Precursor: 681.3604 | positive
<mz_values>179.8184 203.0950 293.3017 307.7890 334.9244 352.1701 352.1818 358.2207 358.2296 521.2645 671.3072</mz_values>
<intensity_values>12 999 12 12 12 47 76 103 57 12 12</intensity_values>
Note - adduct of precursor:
[2M+Na]+
What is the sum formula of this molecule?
C17H23N5O2
Which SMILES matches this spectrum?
C(=O)(Nc1cnc2c(c1)c(C)nn2C)C1CC(=O)N(CC(C)C)C1
Instrument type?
Bruker timsTOF Pro 2
Which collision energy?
60 eV
Collision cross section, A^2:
256.1
